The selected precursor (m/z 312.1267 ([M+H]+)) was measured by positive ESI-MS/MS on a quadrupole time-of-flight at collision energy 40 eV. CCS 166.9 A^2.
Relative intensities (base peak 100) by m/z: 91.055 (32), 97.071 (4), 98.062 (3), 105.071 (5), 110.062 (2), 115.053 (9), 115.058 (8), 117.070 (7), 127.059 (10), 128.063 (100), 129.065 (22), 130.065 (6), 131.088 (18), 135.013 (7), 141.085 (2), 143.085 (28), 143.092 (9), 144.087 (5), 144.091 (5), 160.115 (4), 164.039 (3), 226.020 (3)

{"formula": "C15H21NO4S", "smiles": "CCS(=O)(=O)CC(=O)NCC1CCOC1c1ccccc1", "name": "2-(ethanesulfonyl)-N-{[(2S,3R)-2-phenyloxolan-3-yl]methyl}acetamide"}
